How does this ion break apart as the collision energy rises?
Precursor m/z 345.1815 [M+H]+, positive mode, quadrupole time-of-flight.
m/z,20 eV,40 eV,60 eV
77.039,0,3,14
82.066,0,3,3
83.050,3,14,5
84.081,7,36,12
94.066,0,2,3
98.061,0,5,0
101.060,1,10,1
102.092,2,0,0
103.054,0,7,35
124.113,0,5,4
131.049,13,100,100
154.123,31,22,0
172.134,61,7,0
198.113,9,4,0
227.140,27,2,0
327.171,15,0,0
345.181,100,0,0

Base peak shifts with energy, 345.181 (C19H25N2O4+) first, then 131.049 (C9H7O+) at the top of the ramp.
Identify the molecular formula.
C19H24N2O4
Report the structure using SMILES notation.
CC1(C)CN(C(=O)NCc2coc3ccccc23)CC2(CCOC2)O1
